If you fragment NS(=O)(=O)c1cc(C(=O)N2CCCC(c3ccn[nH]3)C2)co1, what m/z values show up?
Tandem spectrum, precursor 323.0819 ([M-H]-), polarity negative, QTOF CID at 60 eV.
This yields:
abundant [over 30%]	77.9662 150.1037
less abundant [5 to 30%]	81.0465 121.0767 148.0878
low abundance [up to 5%]	93.0467 106.0539 119.0613
